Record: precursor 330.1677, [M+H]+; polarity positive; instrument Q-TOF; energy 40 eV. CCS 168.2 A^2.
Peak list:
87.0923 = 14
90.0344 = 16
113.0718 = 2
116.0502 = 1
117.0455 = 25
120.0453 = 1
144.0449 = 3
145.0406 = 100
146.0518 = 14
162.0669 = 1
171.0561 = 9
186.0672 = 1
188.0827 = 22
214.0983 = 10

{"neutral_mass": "329.1600", "precursor_ion": "C15H20N7O2+", "fragments": "214.0983 C12H12N3O+; 90.0344 C6H4N+; 87.0923 C4H11N2+", "formula": "C15H19N7O2", "rdbe": "10", "groups": "amide, urea, benzene ring, piperazine", "smiles": "n1ncn(-c2ccccc2C(=O)N2CCN(C(=O)NCC)CC2)n1"}
